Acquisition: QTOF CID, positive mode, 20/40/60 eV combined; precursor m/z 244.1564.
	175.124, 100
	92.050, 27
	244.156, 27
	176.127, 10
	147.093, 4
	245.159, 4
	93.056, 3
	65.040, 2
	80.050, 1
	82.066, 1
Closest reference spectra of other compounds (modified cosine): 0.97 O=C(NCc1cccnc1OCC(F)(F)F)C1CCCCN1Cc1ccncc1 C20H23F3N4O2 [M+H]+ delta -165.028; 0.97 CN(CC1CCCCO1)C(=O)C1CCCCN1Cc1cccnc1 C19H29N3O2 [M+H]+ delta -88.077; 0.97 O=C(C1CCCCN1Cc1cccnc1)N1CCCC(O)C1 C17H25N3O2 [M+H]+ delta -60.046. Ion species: [M+H]+. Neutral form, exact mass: 243.1484. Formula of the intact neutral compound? C13H17N5. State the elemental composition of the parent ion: C13H18N5+. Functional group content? tertiary amine, pyridine, piperidine. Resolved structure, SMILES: c1cc(CN2CCCCC2c2nc[nH]n2)ccn1.
